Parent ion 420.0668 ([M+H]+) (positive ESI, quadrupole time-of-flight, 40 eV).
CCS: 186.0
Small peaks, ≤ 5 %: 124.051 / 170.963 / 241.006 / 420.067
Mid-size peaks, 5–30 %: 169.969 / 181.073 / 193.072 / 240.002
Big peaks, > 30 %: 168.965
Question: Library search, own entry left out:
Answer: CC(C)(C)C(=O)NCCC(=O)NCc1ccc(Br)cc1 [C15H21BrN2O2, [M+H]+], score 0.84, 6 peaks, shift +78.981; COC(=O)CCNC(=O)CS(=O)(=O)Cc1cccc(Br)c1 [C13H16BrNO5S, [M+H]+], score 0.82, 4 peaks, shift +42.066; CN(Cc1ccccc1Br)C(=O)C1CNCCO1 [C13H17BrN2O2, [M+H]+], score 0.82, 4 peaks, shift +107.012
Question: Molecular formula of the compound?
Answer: C17H18BrN5O3
Question: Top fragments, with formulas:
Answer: 240.002 C10H11BrNO+; 193.072 C8H9N4O2+; 181.073 C7H9N4O2+; 168.965 C7H6Br+
Question: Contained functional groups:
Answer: amide; benzene ring; imidazole; pyrimidine; aryl bromide
Question: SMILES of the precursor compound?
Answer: CN(Cc1ccc(Br)cc1)C(=O)Cn1cnc2c1c(=O)n(C)c(=O)n2C
